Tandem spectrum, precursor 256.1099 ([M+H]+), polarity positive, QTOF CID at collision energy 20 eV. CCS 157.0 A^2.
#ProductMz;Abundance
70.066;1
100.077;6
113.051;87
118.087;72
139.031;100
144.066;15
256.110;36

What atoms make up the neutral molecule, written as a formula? C11H14FN3O3
Best-matching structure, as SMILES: O=C(Nc1ccncc1F)N1CCOCC1CO
